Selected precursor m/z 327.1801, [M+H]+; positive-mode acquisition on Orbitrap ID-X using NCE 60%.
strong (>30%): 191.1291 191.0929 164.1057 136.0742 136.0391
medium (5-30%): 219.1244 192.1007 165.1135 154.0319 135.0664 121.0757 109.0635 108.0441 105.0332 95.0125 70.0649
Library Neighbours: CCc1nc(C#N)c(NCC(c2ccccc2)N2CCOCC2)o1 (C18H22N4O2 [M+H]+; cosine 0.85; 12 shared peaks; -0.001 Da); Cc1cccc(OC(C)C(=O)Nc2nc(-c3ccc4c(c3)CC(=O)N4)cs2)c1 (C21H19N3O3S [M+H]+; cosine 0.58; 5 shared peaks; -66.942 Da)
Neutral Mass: 326.1743
Formula: C18H22N4O2
Fragments: 219.1244 C11H15N4O+, 191.1291 C10H15N4+, 191.0929 C9H11N4O+, 165.1135 C8H13N4+, 164.1057 C8H12N4+, 136.0742 C6H8N4+, 135.0664 C6H7N4+, 105.0332 C7H5O+
Diagnostic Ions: 70.0649 = pyrrolinium (proline/pyrrolidine immonium)
Smiles: Cc1cccc(OC(C)C(=O)Nc2cc(N3CCCC3)ncn2)c1
